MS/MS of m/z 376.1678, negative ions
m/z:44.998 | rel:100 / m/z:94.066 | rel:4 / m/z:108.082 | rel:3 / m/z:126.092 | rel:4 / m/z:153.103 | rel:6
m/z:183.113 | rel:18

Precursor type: [M+HCOO]-
Which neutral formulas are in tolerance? C8H20F3N9O2 (+1.2 ppm), C15H26ClF4N (+1.8 ppm), C13H23ClFN7 (+2.6 ppm), C15H23F2N3O3 (-3.5 ppm), C13H22F5N3O (+3.9 ppm); 16 CHNOPSFCl formulas within 5 ppm
Formula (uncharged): C15H23F2N3O3
Putative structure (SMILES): C(=O)(NC)C12CCOCC1CN(C(=O)NC1CCC(F)(F)C1)C2
Instrument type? Orbitrap ID-X
CE: NCE 60
